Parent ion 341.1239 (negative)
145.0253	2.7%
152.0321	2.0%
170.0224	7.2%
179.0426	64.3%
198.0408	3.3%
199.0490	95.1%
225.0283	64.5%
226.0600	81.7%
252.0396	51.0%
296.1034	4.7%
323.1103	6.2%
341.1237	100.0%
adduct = [M-H]-
formula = C15H17F3N4O2
precursor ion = C15H16F3N4O2-
groups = alcohol, urea, benzene ring, pyrazole, trifluoromethyl
smiles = CC(CO)N(C)C(=O)Nc1cnn(-c2ccc(C(F)(F)F)cc2)c1
instrument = Bruker timsTOF Pro 2
collision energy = 20/40/60 eV combined
ccs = 180.8
